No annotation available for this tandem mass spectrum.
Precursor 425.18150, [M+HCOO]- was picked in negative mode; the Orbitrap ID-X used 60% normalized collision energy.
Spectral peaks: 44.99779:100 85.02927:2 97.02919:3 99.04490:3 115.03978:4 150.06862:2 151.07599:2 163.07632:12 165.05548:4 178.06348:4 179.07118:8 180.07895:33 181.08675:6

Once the [M+HCOO]- adduct is accounted for, M = 425.18150 - 44.9982 = 380.1833 Da.
Mass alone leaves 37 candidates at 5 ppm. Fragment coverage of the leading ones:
C20H28O7 -0.5 ppm, 100%
C21H32O2S2 -2.8 ppm, 100%
C17H20N10O +3.0 ppm, 100%
Fragment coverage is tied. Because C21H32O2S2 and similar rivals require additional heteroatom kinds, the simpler C20H28O7 is chosen (-0.5 ppm; RDBE 7).
Fragment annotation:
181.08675 C10H13O3-, loss of C11H16O6
180.07895 C10H12O3-, loss of C11H17O6
179.07118 C10H11O3-, loss of C11H18O6
165.05548 C9H9O3-, loss of C12H20O6
163.07632 C10H11O2-, loss of C11H18O7
115.03978 C5H7O3-, loss of C16H22O6
44.99779 CHO2-, loss of C20H28O7
Substructure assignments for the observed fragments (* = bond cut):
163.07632 *C1C=C(CO)C(=O)C(*)C1C(C)C
115.03978 *OC(=O)C(C)=CCO
In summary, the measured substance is CC=C(C)C(=O)OC1C=C(CO)C(=O)C(OC(=O)C(C)=CCO)C1C(C)C, of composition C20H28O7.
Natural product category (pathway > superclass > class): Terpenoids > Sesquiterpenoids > Germacrane sesquiterpenoids
